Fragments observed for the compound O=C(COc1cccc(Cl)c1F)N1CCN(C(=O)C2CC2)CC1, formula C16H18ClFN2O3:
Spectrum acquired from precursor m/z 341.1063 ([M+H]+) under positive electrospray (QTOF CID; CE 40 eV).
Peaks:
69.0345 (772), 69.0588 (306), 85.0534 (354), 85.0774 (272), 87.0926 (348), 159.0011 (471), 230.0393 (673), 273.0806 (999)
Ion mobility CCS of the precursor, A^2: 177.7
